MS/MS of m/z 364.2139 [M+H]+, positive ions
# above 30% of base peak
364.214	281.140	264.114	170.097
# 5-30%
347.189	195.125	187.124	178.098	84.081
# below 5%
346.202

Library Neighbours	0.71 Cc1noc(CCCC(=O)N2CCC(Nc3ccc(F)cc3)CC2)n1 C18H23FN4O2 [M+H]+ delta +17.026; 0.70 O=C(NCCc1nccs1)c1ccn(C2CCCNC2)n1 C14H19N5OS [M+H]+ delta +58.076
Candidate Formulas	C21H25N5O (+2.0 ppm), C19H30N3O2P (-2.6 ppm), C18H35ClNO2P (-7.6 ppm), C21H30FNOS (+9.4 ppm); 31 CHNOPSFCl formulas within 10 ppm
Formula	C21H25N5O
Fragments	281.140 C16H17N4O+, 264.114 C16H14N3O+, 187.124 C12H15N2+, 170.097 C12H12N+, 84.081 C5H10N+
Smiles	NCC(NC(=O)c1ccn(C2CCCNC2)n1)c1ccc2ccccc2c1
Name	N-[2-amino-1-(naphthalen-2-yl)ethyl]-1-(piperidin-3-yl)-1H-pyrazole-3-carboxamide
Instrument	Bruker timsTOF Pro 2
Collision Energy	20 eV
Ccs	193.8
